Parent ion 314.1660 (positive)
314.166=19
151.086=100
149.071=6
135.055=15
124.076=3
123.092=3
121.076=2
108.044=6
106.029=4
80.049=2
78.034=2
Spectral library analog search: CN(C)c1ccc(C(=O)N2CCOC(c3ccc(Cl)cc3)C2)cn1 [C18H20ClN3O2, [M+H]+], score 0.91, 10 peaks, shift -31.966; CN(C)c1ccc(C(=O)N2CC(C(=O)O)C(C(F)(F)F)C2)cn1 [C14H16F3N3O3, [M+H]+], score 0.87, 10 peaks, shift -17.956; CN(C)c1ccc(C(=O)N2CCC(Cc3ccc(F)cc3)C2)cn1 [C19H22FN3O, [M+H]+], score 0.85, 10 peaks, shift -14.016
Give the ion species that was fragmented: [M+H]+
Which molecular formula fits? C18H20FN3O
For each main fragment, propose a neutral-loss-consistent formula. 151.086 C8H11N2O+, 149.071 C8H9N2O+, 135.055 C7H7N2O+, 108.044 C6H6NO+, 106.029 C6H4NO+
Putative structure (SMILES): CN(C)c1ccc(C(=O)N2CCC(c3ccccc3F)C2)cn1
Which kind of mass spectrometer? Orbitrap ID-X
CE: NCE 45
